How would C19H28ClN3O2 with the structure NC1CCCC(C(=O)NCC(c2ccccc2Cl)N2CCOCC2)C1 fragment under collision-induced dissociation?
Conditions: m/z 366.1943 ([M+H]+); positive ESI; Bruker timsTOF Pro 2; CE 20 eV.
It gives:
279.126/100
366.195/70
262.100/38
349.168/11
224.084/6
154.042/5
241.111/3
109.065/3
126.092/2
Ion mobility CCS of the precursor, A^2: 189.9
